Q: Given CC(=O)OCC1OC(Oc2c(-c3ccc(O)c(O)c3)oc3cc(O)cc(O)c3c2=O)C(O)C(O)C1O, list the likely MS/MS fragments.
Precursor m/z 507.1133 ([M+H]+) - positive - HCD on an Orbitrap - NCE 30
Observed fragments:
{"mz": [69.0334, 81.0335, 85.0284, 97.0284, 99.0440, 109.0285, 127.0391, 187.0606, 299.0561, 303.0511],
 "intensity": [0.051, 0.046, 0.032, 0.032, 0.025, 0.120, 0.099, 0.107, 0.088, 1.000],
 "ion": ["C4H5O+", "C5H5O+", "C4H5O2+", "C5H5O2+", "C5H7O2+", "C6H5O2+", "C6H7O3+", "C8H11O5+", "C16H11O6+", "C15H11O7+"]}
